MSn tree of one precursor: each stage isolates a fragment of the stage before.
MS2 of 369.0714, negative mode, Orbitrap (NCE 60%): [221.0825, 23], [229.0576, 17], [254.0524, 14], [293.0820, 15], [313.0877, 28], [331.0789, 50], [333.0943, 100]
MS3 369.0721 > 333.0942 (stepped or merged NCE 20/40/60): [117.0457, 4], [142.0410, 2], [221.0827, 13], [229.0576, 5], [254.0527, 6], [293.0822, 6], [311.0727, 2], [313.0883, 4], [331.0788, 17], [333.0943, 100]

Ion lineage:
C19H12ClF2N4- -(ClH)-> C19H11F2N4-
{"adduct": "[M+Cl]-", "formula": "C19H12F2N4", "smiles": "Fc1ccc(Nc2nc(-c3ccncc3)nc3ccccc23)cc1F"}
